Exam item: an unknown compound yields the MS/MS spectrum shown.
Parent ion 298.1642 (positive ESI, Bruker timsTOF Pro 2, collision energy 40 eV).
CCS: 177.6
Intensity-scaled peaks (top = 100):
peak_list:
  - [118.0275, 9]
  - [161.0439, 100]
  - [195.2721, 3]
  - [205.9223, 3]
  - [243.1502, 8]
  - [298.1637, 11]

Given [M+Na]+, one obtains M = 298.1642 - 22.9892 = 275.1750 Da.
7 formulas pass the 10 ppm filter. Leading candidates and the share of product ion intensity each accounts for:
C14H21N5O +1.3 ppm, 96%
C14H29NS2 +3.0 ppm, 82%
C12H26N3O2P -4.7 ppm, 96%
C13H26ClN3O -5.3 ppm, 89%
C9H21F4N5 +6.1 ppm, 89%
Rather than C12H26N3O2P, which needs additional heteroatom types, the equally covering C14H21N5O is selected (+1.3 ppm, RDBE 7).
Fragment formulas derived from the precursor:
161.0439 C5H6N4NaO+, loss of C9H15N
118.0275 C5H5NNaO+, loss of C9H16N4
Candidate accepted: Cc1c(NC(=O)N2CC3C4CCC(C4)C3C2)nnn1C, C14H21N5O.
